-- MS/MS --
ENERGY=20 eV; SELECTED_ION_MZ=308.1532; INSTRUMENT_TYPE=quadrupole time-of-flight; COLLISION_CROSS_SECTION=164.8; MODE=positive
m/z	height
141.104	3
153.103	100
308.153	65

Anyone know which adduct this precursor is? [M+H]+. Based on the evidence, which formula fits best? C16H22ClN3O. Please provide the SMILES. CCc1nn(C)c(OC)c1CNCc1ccc(C)c(Cl)c1.
